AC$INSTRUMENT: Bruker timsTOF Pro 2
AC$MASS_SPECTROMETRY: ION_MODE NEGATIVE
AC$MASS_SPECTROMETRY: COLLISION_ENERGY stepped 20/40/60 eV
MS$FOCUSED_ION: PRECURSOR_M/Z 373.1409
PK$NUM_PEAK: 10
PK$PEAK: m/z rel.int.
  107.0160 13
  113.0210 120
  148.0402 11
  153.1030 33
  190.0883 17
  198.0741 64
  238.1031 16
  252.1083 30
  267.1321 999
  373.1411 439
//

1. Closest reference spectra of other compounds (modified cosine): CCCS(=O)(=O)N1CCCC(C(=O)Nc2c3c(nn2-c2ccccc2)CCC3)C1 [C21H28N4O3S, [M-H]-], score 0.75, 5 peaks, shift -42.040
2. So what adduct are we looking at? [M-H]-
3. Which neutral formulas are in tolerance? C17H24F2N2O3S (+1.6 ppm), C14H29Cl2FN4S (+2.1 ppm), C17H27O7P (-3.4 ppm), C17H27FN2O2S2 (-4.3 ppm); 104 CHNOPSFCl formulas within 10 ppm
4. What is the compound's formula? C17H24F2N2O3S
5. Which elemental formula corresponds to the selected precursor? C17H23F2N2O3S-
6. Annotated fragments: 267.1321 C14H17F2N2O-; 198.0741 C10H10F2NO-; 153.1030 C8H13N2O-; 113.0210 C6H3F2-
7. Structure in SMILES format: CCCS(=O)(=O)N1CCCC(C(=O)NC(C)c2ccc(F)c(F)c2)C1
